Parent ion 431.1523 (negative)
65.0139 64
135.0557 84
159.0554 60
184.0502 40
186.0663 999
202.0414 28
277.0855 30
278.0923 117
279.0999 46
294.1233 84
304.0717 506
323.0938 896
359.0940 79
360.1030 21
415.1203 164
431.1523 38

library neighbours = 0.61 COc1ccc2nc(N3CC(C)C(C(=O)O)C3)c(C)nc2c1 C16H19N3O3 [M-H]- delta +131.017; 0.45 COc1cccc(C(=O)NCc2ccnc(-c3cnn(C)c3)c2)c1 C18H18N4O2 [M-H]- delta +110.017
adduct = [M-H]-
formula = C24H21FN4O3
smiles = c1nn2c(c1C(=O)Nc1ccc(F)cc1)NC1=C(C(=O)CCC1)C2c1ccc(OC)cc1
name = N-(4-FLUOROPHENYL)-9-(4-METHOXYPHENYL)-8-OXO-4H,5H,6H,7H,8H,9H-PYRAZOLO[3,2-B]QUINAZOLINE-3-CARBOXAMIDE
instrument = Orbitrap ID-X
collision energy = NCE 60
